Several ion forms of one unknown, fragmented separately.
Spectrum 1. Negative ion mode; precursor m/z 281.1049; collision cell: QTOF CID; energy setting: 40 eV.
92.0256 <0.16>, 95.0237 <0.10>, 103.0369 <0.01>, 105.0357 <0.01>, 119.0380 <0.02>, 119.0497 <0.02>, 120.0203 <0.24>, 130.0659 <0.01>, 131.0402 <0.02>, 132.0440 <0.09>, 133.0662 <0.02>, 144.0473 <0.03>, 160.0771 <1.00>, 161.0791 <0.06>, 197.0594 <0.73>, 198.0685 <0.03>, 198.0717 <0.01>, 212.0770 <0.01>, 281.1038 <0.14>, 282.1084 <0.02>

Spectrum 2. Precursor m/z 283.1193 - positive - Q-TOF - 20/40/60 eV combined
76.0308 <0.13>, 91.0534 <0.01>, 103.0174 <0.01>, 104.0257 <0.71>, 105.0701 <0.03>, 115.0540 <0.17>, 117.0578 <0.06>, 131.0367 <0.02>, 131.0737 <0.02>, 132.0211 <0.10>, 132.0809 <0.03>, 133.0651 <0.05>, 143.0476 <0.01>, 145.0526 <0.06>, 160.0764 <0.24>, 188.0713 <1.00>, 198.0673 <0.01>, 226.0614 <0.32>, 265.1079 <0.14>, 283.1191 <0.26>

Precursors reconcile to 282.1122 from 281.1049 as [M-H]-; 282.1120 from 283.1193 as [M+H]+.
Question: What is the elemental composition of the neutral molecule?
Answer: C15H14N4O2
Question: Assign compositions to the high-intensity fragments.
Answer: from the [M+H]+ precursor, 265.1079 C15H13N4O+; 226.0614 C12H8N3O2+; 188.0713 C11H10NO2+; 160.0764 C10H10NO+; 104.0257 C5H2N3+
Question: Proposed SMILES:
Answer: O=C(Nc1cnccn1)c1ccc(C(=O)NC2CC2)cc1
